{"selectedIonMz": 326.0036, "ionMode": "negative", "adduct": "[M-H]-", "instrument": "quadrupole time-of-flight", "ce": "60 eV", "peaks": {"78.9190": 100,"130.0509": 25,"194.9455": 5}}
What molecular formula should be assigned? C13H14BrNO4. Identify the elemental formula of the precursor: C13H13BrNO4-. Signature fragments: 78.9190 = bromide. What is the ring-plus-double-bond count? 7. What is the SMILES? Brc1cccc(CC(=O)N2CCOCC2C(=O)O)c1.
